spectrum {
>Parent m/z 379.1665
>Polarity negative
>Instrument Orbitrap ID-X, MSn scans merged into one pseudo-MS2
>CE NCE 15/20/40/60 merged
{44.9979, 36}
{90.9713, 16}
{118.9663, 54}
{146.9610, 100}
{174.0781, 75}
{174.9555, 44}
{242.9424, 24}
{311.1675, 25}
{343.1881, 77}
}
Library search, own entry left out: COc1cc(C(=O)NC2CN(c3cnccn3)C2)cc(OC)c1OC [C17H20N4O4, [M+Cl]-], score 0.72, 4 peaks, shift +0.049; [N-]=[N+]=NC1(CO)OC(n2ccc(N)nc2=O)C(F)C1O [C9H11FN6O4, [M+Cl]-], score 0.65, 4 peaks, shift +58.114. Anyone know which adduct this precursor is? [M+Cl]-. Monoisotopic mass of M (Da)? 344.1961. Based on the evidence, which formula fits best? C17H24N6O2. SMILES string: COCCC1(NC(=O)NCc2nc(-c3ccccn3)n[nH]2)CCCC1.
